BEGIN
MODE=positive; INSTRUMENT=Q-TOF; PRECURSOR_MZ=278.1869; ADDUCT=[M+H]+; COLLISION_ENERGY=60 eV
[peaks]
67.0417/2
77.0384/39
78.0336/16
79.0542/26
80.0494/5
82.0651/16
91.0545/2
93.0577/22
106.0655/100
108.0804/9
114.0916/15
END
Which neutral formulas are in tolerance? C15H23N3O2 (+2.2 ppm), C13H28NO3P (-3.8 ppm), C14H28ClNO2 (-4.4 ppm), C10H24ClN7 (+5.2 ppm), C8H20FN9O (+7.7 ppm); 7 CHNOPSFCl formulas within 10 ppm
Identify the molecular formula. C15H23N3O2
Substructures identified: amide; methoxy; tertiary amine; pyridine; pyrrolidine
Connectivity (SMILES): CNC(=O)C1(COC)CCCN1Cc1cccnc1C
